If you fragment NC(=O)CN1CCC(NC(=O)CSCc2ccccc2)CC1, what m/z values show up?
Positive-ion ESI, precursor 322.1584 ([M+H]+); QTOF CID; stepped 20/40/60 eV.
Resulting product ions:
84.0818 = 3
91.0555 = 34
96.0818 = 10
139.0875 = 3
141.1031 = 9
158.1294 = 4
234.0953 = 10
277.1378 = 27
322.1596 = 100
